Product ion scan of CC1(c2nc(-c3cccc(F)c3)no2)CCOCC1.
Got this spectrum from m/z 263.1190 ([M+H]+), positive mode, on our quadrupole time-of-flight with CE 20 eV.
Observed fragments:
(69.0700 4) [C5H9+];
(81.0703 19) [C6H9+];
(99.0807 100) [C6H11O+];
(137.0507 7) [C7H6FN2+];
(263.1194 58) [C14H16FN2O2+]
CCS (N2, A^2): 156.4
